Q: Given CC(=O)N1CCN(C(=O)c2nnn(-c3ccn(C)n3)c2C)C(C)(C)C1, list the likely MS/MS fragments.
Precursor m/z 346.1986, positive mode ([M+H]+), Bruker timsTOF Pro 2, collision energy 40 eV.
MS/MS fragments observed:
MZ 98.097 y 0.29 ann C6H12N+ / MZ 109.077 y 0.19 ann C6H9N2+ / MZ 124.088 y 0.19 / MZ 134.072 y 0.55 / MZ 136.088 y 0.22 / MZ 139.124 y 0.30 ann C8H15N2+ / MZ 140.108 y 0.83 ann C8H14NO+ / MZ 161.083 y 0.37 ann C8H9N4+ / MZ 162.067 y 1.00 ann C8H8N3O+ / MZ 164.082 y 0.53 ann C8H10N3O+ / MZ 205.110 y 0.22 ann C10H13N4O+
CCS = 181.1
